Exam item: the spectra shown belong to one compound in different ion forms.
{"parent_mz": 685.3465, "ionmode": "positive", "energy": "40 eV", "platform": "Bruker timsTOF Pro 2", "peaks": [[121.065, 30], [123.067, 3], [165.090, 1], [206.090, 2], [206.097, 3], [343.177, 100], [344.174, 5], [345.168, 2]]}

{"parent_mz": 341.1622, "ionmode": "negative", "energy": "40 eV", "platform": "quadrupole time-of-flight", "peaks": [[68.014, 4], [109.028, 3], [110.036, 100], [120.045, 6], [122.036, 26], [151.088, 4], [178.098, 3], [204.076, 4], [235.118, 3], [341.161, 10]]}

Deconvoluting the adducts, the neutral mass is 342.1696 from 685.3465 as [2M+H]+, 342.1695 from 341.1622 as [M-H]-.
FORMULA	C18H22N4O3
FRAGMENTS	from the [2M+H]+ precursor, 343.177 C18H23N4O3+; 121.065 C8H9O+
SMILES	c1cc(OC)ccc1CNC(=O)C1CCN(c2cc(O)ncn2)CC1
NAME	1-(6-hydroxypyrimidin-4-yl)-N-[(4-methoxyphenyl)methyl]piperidine-4-carboxamide
